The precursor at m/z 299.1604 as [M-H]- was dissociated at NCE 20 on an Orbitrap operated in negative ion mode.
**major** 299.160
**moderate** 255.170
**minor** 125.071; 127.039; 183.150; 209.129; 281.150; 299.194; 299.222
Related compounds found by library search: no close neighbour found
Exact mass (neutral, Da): 300.1685
Assigned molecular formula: C14H24N2O5
Annotated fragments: 281.150 C14H21N2O4-; 255.170 C13H23N2O3-
Translate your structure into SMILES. CCOC(=O)N1CCC(NC(=O)CC(C)CC(=O)O)CC1
